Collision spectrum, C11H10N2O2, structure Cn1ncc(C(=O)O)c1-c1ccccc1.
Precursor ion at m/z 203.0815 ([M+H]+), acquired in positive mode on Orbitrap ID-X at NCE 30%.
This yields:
ABUNDANT: 159.091 [C10H11N2+] 203.081 [C11H11N2O2+] | LESS ABUNDANT: 42.034 91.054 117.057 118.065 132.080 157.076 [C10H9N2+] 185.071 [C11H9N2O+]
